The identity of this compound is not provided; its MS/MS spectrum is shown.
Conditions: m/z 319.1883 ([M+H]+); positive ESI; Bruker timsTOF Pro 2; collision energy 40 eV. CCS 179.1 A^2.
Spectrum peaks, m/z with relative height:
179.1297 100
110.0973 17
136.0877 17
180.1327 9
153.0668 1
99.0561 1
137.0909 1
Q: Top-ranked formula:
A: C15H22N6O2
Q: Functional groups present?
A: amide, tertiary amine, piperidine
Q: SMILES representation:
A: Cc1cc(NC(=O)CCN2CCCC(Cn3cncn3)C2)no1
